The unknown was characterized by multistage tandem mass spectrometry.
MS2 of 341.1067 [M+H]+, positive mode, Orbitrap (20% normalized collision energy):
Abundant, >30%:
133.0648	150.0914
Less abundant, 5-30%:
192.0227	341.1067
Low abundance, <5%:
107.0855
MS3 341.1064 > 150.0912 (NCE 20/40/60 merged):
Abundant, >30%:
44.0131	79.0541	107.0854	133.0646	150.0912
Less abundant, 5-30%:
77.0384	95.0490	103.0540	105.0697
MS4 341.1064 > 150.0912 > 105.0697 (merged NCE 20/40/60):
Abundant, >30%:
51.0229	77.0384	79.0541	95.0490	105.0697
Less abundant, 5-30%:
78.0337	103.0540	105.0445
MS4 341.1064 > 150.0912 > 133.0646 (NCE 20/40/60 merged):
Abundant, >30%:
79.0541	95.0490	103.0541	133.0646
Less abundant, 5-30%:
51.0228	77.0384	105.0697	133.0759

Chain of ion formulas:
C17H17N4O2S+ -(C8H5N3OS)-> C9H12NO+ -(CH3NO)-> C8H9+
C17H17N4O2S+ -(C8H5N3OS)-> C9H12NO+ -(H3N)-> C9H9O+
- Elemental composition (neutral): C17H16N4O2S
- Proposed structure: CCc1ccc(C(=O)NC(=S)Nc2ccc3[nH]c(=O)[nH]c3c2)cc1
- Name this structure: 4-ethyl-N-[(2-oxo-2,3-dihydro-1H-benzimidazol-5-yl)carbamothioyl]benzamide
